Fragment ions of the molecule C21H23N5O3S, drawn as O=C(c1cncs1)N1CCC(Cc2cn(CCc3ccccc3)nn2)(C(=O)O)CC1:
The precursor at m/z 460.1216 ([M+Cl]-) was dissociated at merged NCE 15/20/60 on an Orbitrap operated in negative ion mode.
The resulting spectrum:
- Dominant [>30%]: 83.991 [C3H2NS-]; 424.145 [C21H22N5O3S-]
- Intermediate [5-30%]: 56.980; 91.055 [C7H7-]
- Minor [<5%]: 191.093 [C9H11N4O-]
